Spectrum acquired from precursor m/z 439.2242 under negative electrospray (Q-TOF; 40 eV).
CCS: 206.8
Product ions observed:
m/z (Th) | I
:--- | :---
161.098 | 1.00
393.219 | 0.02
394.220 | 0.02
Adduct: [M+HCOO]-. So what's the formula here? C24H30N2O3. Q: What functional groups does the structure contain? amide, benzene ring. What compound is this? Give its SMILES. c1cc(C(=O)N(C)C(C)C)ccc1CNC(=O)C1(c2ccccc2)CCOCC1.
